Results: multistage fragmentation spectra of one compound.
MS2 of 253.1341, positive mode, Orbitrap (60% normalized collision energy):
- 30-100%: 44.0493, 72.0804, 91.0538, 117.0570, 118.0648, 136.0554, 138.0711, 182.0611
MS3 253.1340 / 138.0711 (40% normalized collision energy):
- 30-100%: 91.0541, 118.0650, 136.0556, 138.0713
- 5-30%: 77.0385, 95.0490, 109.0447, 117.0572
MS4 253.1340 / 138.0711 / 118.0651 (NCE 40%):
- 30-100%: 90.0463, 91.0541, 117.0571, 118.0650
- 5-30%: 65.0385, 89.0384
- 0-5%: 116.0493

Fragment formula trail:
C13H18FN2O2+, minus C5H9NO2 gives C8H9FN+, minus FH gives C8H8N+
Adduct	[M+H]+
Formula	C13H17FN2O2
Smiles	CCN1CCN(c2ccc(C(=O)O)cc2F)CC1
